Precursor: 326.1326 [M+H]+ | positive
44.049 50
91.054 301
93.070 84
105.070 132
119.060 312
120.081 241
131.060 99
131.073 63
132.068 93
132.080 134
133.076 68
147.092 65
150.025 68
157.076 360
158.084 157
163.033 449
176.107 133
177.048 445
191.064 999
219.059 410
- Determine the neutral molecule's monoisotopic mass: 325.1249
- Which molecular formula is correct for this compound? C18H19N3OS
- What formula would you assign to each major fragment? 191.064 C10H11N2S+, 177.048 C9H9N2S+, 163.033 C8H7N2S+
- How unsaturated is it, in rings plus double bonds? 11
- SMILES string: S(CC(=O)Nc1ccc(C)cc1)c1nc2ccccc2n1CC
- MS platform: Orbitrap ID-X
- CE: NCE 60
